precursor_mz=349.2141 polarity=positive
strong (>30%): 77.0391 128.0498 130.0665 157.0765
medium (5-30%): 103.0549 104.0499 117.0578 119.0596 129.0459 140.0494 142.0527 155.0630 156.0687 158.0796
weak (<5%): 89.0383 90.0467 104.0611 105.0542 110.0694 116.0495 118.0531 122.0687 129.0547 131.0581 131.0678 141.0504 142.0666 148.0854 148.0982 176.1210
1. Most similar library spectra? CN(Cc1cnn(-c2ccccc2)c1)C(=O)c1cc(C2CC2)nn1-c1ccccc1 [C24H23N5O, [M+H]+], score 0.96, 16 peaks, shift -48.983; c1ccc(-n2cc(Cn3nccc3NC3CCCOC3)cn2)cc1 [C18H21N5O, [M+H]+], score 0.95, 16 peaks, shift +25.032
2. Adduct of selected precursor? [M+H]+
3. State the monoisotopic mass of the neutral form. 348.2062
4. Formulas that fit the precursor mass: C17H33FN2S2 (-0.3 ppm), C22H27F3 (+1.0 ppm), C20H24N6 (+1.7 ppm), C16H29F5O2 (-5.6 ppm), C15H30FN4O2P (-6.4 ppm); 32 CHNOPSFCl formulas within 10 ppm
5. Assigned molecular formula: C20H24N6
6. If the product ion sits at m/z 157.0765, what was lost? C10H16N4
7. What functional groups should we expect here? secondary amine, benzene ring, piperidine, pyrazole
8. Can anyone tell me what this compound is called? 1-(6-methylpyridazin-3-yl)-N-[(1-phenyl-1H-pyrazol-4-yl)methyl]piperidin-3-amine
9. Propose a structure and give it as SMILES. Cc1ccc(N2CCCC(NCc3cnn(-c4ccccc4)c3)C2)nn1
10. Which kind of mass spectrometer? Bruker timsTOF Pro 2
11. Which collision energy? 60 eV
12. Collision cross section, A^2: 257.5
